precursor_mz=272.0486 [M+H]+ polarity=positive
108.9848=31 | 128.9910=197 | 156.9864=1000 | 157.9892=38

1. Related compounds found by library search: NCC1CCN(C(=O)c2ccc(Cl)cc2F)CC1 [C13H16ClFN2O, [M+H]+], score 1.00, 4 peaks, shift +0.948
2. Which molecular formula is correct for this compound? C12H11ClFNO3
3. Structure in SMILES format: O=C(O)C1CCN(C(=O)c2ccc(Cl)cc2F)C1
4. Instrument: Bruker timsTOF Pro 2
5. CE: 40 eV
6. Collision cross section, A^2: 155.8
